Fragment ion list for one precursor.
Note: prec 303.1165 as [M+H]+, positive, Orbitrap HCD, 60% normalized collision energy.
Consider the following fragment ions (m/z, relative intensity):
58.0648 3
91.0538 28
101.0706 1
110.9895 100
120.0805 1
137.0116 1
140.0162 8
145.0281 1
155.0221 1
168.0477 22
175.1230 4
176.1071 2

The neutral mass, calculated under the [M+H]+ assumption, is 303.1165 - 1.0073 = 302.1092 Da.
Entry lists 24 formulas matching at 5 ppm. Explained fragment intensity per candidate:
C16H18N2O2S +1.1 ppm, 99%
C13H19FN2O3S -2.7 ppm, 99%
C11H19ClN6S +3.9 ppm, 36%
C14H23O3PS -4.4 ppm, 75%
C15H23ClO2S -5.0 ppm, 75%
Coverage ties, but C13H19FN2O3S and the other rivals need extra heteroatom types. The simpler C16H18N2O2S is right (+1.1 ppm; RDBE 9).
Working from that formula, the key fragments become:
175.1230 C11H15N2+, loss of C5H4O2S
168.0477 C8H10NOS+, loss of C8H9NO
140.0162 C6H6NOS+, loss of C10H13NO
110.9895 C5H3OS+, loss of C11H16N2O
91.0538 C7H7+, loss of C9H12N2O2S; benzyl/tropylium
Each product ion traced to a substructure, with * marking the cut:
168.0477 *CCCNC(=O)c1cccs1
140.0162 *CNC(=O)c1cccs1
110.9895 *C(=O)c1cccs1
91.0538 *Cc1ccccc1
The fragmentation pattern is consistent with O=C(Cc1ccccc1)NCCCNC(=O)c1cccs1, formula C16H18N2O2S.
